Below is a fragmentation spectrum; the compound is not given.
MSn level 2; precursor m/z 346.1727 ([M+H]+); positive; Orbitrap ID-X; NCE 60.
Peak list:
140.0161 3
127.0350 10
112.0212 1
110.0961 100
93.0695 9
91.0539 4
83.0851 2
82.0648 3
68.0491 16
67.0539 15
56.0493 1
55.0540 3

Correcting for [M+H]+, the parent compound comes out at 346.1727 - 1.0073 = 345.1654 Da.
We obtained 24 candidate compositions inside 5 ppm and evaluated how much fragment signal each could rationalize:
C19H21F2N3O +0.4 ppm, 97%
C13H23N5O6 +1.7 ppm, 97%
C14H19N9O2 -2.2 ppm, 97%
Fragment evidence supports C19H21F2N3O and C13H23N5O6 equally; accepted formula C19H21F2N3O at +0.4 ppm with RDBE 10.
What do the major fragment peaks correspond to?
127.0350 C7H5F2+, loss of C12H17N3O
110.0961 C7H12N+, loss of C12H10F2N2O
93.0695 C7H9+, loss of C12H13F2N3O
68.0491 C4H6N+, loss of C15H16F2N2O
67.0539 C5H7+, loss of C14H15F2N3O
Which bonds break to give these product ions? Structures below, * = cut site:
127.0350 *Cc1ccc(F)cc1F
110.0961 *C1CC2CCC(C1)N2*
Compound: N1(C(=O)Cc2ccc(F)cc2F)C2CCC1CC(n1cc(C)cn1)C2; Formula: C19H21F2N3O
